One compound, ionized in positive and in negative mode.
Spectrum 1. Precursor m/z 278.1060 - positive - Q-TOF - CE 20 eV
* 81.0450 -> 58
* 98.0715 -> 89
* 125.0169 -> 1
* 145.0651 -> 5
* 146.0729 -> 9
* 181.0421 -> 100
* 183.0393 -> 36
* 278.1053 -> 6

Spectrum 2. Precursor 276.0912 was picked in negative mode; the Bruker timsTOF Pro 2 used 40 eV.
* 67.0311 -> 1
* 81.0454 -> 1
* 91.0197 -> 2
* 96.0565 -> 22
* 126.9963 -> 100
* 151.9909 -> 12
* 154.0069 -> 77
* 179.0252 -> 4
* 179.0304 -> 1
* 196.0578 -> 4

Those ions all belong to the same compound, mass 277.0987 from 278.1060 as [M+H]+, 277.0985 from 276.0912 as [M-H]-.
Provide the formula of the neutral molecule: C14H16ClN3O
For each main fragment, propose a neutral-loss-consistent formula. from the [M+H]+ precursor, 181.0421 C10H10ClO+, 145.0651 C10H9O+, 98.0715 C4H8N3+, 81.0450 C4H5N2+
Structure, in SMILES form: Clc1cccc2c1OCCCC2NCc1ncc[nH]1
